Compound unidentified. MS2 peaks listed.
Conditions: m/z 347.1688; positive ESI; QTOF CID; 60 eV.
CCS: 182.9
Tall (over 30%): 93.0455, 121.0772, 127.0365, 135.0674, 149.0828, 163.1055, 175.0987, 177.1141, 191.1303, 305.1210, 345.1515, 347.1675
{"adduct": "[M+H]+", "neutral_mass": "346.1605", "precursor_ion": "C18H21F2N4O+", "fragments": "305.1210 C15H15F2N4O+; 127.0365 C7H5F2+", "formula": "C18H20F2N4O", "rdbe": "10", "groups": "benzene ring, morpholine, pyrrolidine, pyrimidine, aryl fluoride", "smiles": "Fc1ccc(C2CN(c3cc(N4CCCC4)ncn3)CCO2)c(F)c1"}
